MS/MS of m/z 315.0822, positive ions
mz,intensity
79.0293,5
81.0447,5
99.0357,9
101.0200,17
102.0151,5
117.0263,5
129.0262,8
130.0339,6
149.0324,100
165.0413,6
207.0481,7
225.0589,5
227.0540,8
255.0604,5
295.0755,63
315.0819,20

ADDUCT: [M+H]+
NEUTRAL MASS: 314.0739
FORMULA: C11H9F3N6O2
FRAGMENTS: 295.0755 C11H9F2N6O2+, 255.0604 C9H6F3N6+, 165.0413 C6H5N4O2+, 149.0324 C5H4F3N2+, 129.0262 C5H3F2N2+, 102.0151 C4H2F2N+, 99.0357 C4H4FN2+, 79.0293 C4H3N2+
NEUTRAL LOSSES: FH (hydrogen fluoride) to 295.0755
RDBE: 9
SMILES: c1(Cc2noc(C)n2)noc(Cn2ccc(C(F)(F)F)n2)n1
INSTRUMENT: Bruker timsTOF Pro 2
COLLISION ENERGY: 20/40/60 eV combined
CCS: 158.2
